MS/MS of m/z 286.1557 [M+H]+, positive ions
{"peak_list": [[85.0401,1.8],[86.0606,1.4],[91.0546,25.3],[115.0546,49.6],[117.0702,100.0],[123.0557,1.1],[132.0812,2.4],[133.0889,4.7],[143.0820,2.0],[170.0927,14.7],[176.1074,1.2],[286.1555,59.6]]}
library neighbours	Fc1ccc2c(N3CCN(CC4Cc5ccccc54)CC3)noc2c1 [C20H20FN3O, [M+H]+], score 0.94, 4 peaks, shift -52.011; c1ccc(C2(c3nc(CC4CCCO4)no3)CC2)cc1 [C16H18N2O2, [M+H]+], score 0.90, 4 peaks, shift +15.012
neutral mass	285.1477
candidate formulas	C16H19N3O2 (+2.4 ppm), C13H23ClF3N (+4.6 ppm), C11H20ClN7 (+5.4 ppm); 20 CHNOPSFCl formulas within 10 ppm
formula	C16H19N3O2
groups	secondary amine; benzene ring; pyrazole
smiles	N(C1Cc2ccccc2C1)C1COCC1Oc1cn[nH]c1
instrument	Bruker timsTOF Pro 2
collision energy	20/40/60 eV combined
ccs	167.2
